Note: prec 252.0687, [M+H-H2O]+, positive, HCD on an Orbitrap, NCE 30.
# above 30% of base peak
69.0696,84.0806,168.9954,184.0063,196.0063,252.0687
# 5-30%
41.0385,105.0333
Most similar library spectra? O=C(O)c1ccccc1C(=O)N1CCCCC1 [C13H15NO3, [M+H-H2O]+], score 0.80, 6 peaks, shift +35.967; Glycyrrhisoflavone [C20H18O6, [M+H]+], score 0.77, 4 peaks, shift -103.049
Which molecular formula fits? C12H15NO4S
Which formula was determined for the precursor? C12H14NO3S+
Fragment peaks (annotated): 196.0063 C8H6NO3S+; 184.0063 C7H6NO3S+; 168.9954 C7H5O3S+
Structural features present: carboxylic acid; sulfonamide; benzene ring; piperidine
Give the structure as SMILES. O=C(O)c1ccccc1S(=O)(=O)N1CCCCC1
